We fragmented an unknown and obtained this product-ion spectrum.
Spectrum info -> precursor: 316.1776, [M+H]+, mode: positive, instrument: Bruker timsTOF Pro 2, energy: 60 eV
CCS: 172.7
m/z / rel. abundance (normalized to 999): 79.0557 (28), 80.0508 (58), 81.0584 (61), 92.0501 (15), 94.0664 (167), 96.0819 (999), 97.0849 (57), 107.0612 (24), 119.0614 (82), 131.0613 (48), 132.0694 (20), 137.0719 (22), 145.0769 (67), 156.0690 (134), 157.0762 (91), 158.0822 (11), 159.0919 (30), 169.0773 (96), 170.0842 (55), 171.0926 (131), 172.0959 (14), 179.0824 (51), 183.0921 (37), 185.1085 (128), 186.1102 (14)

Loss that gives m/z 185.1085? C4H9N3O2. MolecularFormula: C16H21N5O2. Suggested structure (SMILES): NC(=O)NC(=O)CCN1CCC(c2nc3ccccc3[nH]2)CC1.
